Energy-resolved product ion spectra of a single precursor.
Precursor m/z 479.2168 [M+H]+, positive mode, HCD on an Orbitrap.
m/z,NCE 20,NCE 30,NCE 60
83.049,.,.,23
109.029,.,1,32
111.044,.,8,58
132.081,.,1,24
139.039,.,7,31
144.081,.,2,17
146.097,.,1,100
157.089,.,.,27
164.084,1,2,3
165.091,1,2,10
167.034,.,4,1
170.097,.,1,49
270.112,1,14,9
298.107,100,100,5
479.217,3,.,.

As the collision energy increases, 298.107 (C17H16NO4+) gives way to 146.097 (C10H12N+) as the dominant ion.
1. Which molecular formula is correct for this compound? C27H30N2O6
2. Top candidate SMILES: COc1ccc(CCNC(=O)COc2coc(CN3c4ccccc4CC3C)cc2=O)cc1OC
